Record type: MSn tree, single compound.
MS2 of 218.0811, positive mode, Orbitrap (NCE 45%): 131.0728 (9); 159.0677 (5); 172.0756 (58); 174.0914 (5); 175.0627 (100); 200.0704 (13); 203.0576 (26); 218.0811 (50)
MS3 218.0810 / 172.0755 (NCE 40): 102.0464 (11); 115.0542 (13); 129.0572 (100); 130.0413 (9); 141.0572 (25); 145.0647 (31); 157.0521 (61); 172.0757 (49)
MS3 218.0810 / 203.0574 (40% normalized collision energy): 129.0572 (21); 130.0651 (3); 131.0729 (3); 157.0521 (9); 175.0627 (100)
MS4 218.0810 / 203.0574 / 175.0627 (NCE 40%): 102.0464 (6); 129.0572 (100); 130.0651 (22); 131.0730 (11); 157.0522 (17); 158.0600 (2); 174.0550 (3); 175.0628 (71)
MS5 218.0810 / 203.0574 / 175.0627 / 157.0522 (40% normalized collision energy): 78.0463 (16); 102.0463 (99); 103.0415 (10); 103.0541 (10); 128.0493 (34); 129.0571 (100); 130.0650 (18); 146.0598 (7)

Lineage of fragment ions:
C12H12NO3+, minus CH2O2 gives C11H10NO+
C12H12NO3+, minus CH3 gives C11H9NO3+, minus CO gives C10H9NO2+, minus H2O gives C10H7NO+
Q: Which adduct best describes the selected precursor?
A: [M+H]+
Q: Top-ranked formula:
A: C12H11NO3
Q: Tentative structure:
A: c1c(OC)ccc2cc(C(=O)O)c(C)nc12
